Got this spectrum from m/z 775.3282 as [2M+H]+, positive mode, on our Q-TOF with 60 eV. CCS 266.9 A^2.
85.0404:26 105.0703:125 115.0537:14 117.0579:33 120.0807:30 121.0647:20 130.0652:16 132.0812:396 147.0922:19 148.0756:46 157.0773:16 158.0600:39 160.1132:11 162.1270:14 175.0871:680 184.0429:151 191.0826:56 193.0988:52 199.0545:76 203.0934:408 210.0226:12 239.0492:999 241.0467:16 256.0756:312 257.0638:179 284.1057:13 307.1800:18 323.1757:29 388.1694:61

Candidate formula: C20H25N3O3S
Annotate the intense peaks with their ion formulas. 184.0429 C8H10NO2S+, 175.0871 C10H11N2O+, 158.0600 C10H8NO+, 148.0756 C9H10NO+, 132.0812 C9H10N+, 117.0579 C8H7N+, 105.0703 C8H9+
Please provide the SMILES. Cc1cc(S(N)(=O)=O)ccc1CNC(=O)N1CC(C)(C)C1c1ccccc1
